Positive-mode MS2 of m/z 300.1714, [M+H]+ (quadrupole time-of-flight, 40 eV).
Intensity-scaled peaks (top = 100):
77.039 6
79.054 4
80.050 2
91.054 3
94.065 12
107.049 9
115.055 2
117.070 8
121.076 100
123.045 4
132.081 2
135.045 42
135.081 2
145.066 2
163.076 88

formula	C17H21N3O2
smiles	c1cc(CNC2CCCc3cn[nH]c32)c2c(c1)OCCCO2
